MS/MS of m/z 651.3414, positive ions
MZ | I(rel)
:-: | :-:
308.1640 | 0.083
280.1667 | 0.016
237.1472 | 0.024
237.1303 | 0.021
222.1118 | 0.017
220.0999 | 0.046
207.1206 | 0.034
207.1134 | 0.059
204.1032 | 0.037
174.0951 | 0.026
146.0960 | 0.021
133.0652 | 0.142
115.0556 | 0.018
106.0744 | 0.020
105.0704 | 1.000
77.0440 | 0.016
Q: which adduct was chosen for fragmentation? [2M+H]+. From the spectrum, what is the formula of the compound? C20H23NO3. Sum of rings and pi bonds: 10. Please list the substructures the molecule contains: amide; alcohol; benzene ring. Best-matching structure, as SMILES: Cc1ccc(CN(CCO)C(=O)C2OCCc3ccccc32)cc1. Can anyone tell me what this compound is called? N-(2-hydroxyethyl)-N-[(4-methylphenyl)methyl]-3,4-dihydro-1H-2-benzopyran-1-carboxamide. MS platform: Bruker timsTOF Pro 2. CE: 60 eV. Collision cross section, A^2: 251.1.
